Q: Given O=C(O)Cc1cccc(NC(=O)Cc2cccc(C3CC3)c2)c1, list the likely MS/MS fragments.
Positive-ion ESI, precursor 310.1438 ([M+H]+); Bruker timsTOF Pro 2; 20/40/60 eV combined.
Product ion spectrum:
abundant [>30%]: 129.070	264.139
less abundant [5-30%]: 91.055	106.066	108.081	128.063	131.086	236.144
